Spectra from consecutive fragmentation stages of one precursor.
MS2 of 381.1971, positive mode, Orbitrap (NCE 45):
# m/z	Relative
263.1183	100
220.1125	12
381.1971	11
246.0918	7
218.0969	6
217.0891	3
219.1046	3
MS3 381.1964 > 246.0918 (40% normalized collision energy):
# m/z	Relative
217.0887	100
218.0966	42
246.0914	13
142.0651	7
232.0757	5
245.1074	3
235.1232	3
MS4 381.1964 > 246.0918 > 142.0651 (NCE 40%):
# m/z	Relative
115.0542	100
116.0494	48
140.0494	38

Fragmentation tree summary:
C26H25N2O+ -(C9H13N)-> C17H12NO+ -(C7H4O)-> C10H8N+
adduct: [M+H]+
formula: C26H24N2O
class: Quinolines and derivatives / Phenylquinolines
smiles: CCC(NC(=O)c1c(C)c(-c2ccccc2)nc2ccccc12)c1ccccc1
